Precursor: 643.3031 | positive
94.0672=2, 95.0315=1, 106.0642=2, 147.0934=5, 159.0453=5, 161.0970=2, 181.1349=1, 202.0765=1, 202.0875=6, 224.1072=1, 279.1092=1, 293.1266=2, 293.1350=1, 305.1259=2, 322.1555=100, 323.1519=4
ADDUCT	[2M+H]+
NEUTRAL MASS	321.1477
FORMULA	C19H19N3O2
SMILES	Cc1ccc2oc(C(=O)N3CCNCC3c3cccnc3)cc2c1
NAME	1-(5-methyl-1-benzofuran-2-carbonyl)-2-(pyridin-3-yl)piperazine
INSTRUMENT	Bruker timsTOF Pro 2
COLLISION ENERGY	stepped 20/40/60 eV
CCS	255.2
